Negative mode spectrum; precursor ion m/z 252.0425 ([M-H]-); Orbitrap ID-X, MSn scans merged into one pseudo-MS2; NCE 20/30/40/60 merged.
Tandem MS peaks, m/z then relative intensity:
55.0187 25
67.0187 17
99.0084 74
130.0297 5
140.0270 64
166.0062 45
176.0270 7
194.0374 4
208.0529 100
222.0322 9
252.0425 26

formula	C12H12ClNO3
fragments	222.0322 C11H9ClNO2-; 208.0529 C11H11ClNO-; 176.0270 C10H7ClN-; 166.0062 C8H5ClNO-; 140.0270 C7H7ClN-; 99.0084 C4H3O3-; 67.0187 C4H3O-; 55.0187 C3H3O-
smiles	c1cc(Cl)cc(N2CC(C(=O)O)CC2=O)c1C
